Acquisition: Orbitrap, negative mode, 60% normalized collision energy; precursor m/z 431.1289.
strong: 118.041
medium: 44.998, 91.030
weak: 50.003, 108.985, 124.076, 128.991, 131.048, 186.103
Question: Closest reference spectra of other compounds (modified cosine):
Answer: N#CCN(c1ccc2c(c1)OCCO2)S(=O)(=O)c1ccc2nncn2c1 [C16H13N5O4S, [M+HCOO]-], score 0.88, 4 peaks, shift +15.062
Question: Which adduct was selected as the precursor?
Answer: [M+HCOO]-
Question: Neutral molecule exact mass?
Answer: 386.1310
Question: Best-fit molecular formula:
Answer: C20H20ClFN4O
Question: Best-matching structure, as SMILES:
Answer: CC(NC(=O)C1CCN(c2ccc(C#N)cn2)CC1)c1ccc(Cl)c(F)c1
